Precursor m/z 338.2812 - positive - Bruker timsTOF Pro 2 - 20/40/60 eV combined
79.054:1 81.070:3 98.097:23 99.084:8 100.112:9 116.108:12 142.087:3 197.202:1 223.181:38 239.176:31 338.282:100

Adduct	[M+H]+
Candidate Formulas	C19H35N3O2 (+3.0 ppm), C14H36ClN7 (+5.5 ppm), C12H32FN9O (+7.5 ppm); 7 CHNOPSFCl formulas within 10 ppm
Formula	C19H35N3O2
Smiles	CC1CCN(C2CCC(NC(=O)N3CCCC(O)C3C)CC2)CC1
